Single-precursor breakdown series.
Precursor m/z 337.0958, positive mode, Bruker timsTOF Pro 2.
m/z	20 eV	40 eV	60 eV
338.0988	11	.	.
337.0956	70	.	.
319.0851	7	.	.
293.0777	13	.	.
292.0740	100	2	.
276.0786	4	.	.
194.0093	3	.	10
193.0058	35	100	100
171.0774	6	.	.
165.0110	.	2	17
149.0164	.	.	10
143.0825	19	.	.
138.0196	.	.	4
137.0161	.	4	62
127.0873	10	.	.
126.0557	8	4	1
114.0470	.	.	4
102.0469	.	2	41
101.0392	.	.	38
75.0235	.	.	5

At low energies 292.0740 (C15H15ClNO3+) dominates the spectrum; 193.0058 (C10H6ClO2+) does so at high energies.
Question: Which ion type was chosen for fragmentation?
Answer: [M+H]+
Question: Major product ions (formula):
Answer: 292.0740 C15H15ClNO3+; 193.0058 C10H6ClO2+; 165.0110 C9H6ClO+; 149.0164 C9H6Cl+; 143.0825 C6H11N2O2+; 137.0161 C8H6Cl+; 127.0873 C6H11N2O+; 102.0469 C8H6+
Question: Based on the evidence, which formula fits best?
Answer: C16H17ClN2O4
Question: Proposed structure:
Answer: N1(C(=O)c2oc3c(Cl)cccc3c2C)CCCC(O)(C(N)=O)C1
